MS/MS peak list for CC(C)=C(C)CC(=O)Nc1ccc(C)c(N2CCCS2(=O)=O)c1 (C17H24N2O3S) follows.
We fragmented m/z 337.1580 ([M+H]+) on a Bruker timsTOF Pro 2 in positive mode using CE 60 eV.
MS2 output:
91.055 (54), 106.066 (71), 117.058 (55), 118.065 (44), 130.066 (45), 145.080 (48), 161.072 (100), 171.056 (41)
Ion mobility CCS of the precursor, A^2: 180.7
